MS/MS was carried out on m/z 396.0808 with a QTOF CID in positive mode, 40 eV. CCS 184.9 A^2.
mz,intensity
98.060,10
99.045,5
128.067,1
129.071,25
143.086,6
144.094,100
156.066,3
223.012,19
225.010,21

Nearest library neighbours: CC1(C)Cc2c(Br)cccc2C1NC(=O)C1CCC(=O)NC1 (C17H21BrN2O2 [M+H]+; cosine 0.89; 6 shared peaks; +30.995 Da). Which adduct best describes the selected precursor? [M+H]+. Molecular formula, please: C18H22BrNO4. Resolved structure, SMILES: O=C(O)C1(C(=O)NC2CCCCc3cc(Br)ccc32)CCOCC1.
